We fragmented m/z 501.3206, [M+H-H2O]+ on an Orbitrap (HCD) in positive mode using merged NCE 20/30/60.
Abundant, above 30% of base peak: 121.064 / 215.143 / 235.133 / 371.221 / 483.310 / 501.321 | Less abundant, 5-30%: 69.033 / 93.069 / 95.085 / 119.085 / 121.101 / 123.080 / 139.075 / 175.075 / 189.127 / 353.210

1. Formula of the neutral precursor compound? C30H46O7
2. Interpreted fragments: 483.310 C30H43O5+, 371.221 C23H31O4+, 235.133 C14H19O3+, 215.143 C15H19O+, 139.075 C8H11O2+, 123.080 C8H11O+, 121.101 C9H13+, 121.064 C8H9O+
3. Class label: Lipids and lipid-like molecules > Prenol lipids
4. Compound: Ganoderic Acid C2
5. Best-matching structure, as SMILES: C(=O)(O)C(C)CC(=O)CC(C)C1CC(O)C2(C)C3=C(C(=O)CC12C)C1(C)CCC(O)C(C)(C)C1CC3O
6. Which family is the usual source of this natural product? Ganodermataceae
